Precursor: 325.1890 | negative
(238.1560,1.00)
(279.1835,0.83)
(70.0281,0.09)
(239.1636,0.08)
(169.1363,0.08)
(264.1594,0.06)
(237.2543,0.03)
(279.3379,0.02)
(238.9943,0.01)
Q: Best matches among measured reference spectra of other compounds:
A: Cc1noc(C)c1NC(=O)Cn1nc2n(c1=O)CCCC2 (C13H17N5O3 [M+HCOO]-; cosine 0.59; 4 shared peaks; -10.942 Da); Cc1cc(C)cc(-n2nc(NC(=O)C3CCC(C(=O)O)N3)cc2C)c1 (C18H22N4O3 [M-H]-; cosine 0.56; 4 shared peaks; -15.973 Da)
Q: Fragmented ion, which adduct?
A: [M+HCOO]-
Q: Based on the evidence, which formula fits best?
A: C14H24N4O2
Q: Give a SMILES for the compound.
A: CCCN1CCCC1CNC(=O)Nc1c(C)noc1C
Q: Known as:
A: 1-(3,5-dimethyl-1,2-oxazol-4-yl)-3-{[(2S)-1-propylpyrrolidin-2-yl]methyl}urea
Q: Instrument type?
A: Bruker timsTOF Pro 2
Q: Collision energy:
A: 20 eV
Q: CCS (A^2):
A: 192.6
